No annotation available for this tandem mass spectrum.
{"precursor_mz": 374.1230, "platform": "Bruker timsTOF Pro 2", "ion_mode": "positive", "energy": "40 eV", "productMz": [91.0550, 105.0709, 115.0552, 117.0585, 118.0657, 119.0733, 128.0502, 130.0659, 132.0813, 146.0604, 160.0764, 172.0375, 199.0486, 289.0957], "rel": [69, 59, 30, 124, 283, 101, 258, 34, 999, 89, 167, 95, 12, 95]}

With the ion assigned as [M+H]+, the free molecule has mass 374.1230 - 1.0073 = 373.1157.
Elemental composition C18H14F3N5O (+1.8 ppm, RDBE 13), picked from 107 formulas within 10 ppm.
Fragment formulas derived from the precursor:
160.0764 C10H10NO+, loss of C8H5F3N4
146.0604 C9H8NO+, loss of C9H7F3N4
132.0813 C9H10N+, loss of C9H5F3N4O
Pieces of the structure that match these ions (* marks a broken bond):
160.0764 *CC(=O)N1CCc2ccccc21
146.0604 *C(=O)N1CCc2ccccc21
Identification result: 1-(2,3-dihydro-1H-indol-1-yl)-2-{5-[3-(trifluoromethyl)phenyl]-2H-1,2,3,4-tetrazol-2-yl}ethan-1-one (C18H14F3N5O) with SMILES O=C(Cn1nnc(-c2cccc(C(F)(F)F)c2)n1)N1CCc2ccccc21.
